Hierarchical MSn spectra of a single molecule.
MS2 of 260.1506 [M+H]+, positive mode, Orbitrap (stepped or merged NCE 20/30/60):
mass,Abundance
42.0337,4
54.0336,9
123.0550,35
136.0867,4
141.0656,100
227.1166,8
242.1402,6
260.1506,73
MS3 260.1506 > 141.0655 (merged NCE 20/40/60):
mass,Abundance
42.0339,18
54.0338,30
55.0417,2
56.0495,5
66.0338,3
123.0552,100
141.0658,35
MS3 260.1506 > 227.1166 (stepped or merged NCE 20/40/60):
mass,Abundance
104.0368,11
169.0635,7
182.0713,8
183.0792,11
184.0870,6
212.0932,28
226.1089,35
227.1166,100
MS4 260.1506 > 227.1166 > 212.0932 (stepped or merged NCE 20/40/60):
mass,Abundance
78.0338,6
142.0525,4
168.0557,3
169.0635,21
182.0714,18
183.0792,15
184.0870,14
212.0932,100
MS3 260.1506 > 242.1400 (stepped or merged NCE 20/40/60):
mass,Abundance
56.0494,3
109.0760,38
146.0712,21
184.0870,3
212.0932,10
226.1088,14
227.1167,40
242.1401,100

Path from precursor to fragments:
C13H18N5O+ -(CH5O)-> C12H13N5+ -(CH3)-> C11H10N5+
C13H18N5O+ -(H2O)-> C13H16N5+
{"formula": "C13H17N5O", "smiles": "Cc1cc(C(=O)Nc2cccnc2N(C)C)nn1C"}
